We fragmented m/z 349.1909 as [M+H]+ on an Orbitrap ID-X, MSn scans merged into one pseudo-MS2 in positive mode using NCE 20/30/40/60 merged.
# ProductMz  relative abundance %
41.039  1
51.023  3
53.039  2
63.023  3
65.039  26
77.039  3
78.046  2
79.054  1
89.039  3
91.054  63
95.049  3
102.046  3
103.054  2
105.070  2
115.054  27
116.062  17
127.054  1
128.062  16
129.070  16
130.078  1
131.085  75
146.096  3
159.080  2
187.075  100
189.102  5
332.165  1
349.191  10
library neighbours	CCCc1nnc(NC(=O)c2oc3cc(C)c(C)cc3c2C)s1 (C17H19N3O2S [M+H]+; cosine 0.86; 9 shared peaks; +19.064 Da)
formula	C22H24N2O2
fragments	187.075 C12H11O2+, 131.085 C10H11+, 91.054 C7H7+
smiles	c12c(C)ccc(C)c1oc(C(=O)N1CC(N)C(c3ccccc3)C1)c2C
name	(3S,4R)-4-phenyl-1-(3,4,7-trimethyl-1-benzofuran-2-carbonyl)pyrrolidin-3-amine
